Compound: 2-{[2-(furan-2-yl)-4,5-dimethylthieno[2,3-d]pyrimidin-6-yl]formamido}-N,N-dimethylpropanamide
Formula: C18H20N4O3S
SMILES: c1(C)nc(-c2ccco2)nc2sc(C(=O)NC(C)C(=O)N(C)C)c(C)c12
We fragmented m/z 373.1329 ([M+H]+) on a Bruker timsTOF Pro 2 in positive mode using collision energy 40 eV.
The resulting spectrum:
mz,intensity,formula
229.044,51,C12H9N2OS+
257.039,100,C13H9N2O2S+
300.081,71,C15H14N3O2S+
CCS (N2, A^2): 194.7
